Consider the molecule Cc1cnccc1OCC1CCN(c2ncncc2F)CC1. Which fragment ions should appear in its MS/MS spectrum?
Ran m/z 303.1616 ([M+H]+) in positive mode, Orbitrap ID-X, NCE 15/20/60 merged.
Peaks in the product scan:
```
> 69.070 72 [C5H9+]
> 81.070 39 [C6H9+]
> 110.060 42 [C6H8NO+]
> 114.046 26 [C4H5FN3+]
> 126.046 233 [C5H5FN3+]
> 140.062 89 [C6H7FN3+]
> 152.062 24 [C7H7FN3+]
> 166.078 49 [C8H9FN3+]
> 194.109 1000 [C10H13FN3+]
> 303.162 25 [C16H20FN4O+]
```
